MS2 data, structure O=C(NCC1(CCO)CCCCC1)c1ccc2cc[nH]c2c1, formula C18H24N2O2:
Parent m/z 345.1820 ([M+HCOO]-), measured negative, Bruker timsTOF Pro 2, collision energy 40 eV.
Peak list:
* 116.050;7
* 159.056;2
* 171.056;11
* 269.166;7
* 281.166;25
* 297.163;3
* 299.177;100
